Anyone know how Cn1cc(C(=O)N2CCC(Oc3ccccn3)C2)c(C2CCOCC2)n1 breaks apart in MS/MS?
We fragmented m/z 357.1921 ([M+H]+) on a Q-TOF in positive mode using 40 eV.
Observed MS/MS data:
data <- data.frame(mz = c(95.061, 106.066, 109.077, 121.077, 123.056, 132.069, 133.077, 135.093, 137.108, 147.093, 149.072, 151.088, 163.087, 165.103, 175.088, 193.098),
  intensity = c(55, 164, 27, 100, 110, 85, 41, 31, 219, 999, 379, 82, 43, 491, 225, 309),
  annotation = c("C5H7N2+", "C7H8N+", "C6H9N2+", "C7H9N2+", "C6H7N2O+", "C8H8N2+", "C8H9N2+", "C8H11N2+", "C8H13N2+", "C9H11N2+", "C8H9N2O+", "C8H11N2O+", "C9H11N2O+", "C9H13N2O+", "C10H11N2O+", "C10H13N2O2+"))
